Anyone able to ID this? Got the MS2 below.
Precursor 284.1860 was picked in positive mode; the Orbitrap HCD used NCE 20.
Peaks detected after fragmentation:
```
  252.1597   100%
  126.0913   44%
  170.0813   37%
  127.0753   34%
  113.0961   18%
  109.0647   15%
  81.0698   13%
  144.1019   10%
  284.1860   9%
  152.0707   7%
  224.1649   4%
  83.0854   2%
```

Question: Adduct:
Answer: [M+H]+
Question: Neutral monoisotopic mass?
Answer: 283.1784
Question: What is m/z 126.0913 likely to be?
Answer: C7H12NO+
Question: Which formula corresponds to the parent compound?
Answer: C15H25NO4
Question: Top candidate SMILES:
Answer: COC1(C(=O)NC2CCC(C(=O)O)CC2)CCCCC1
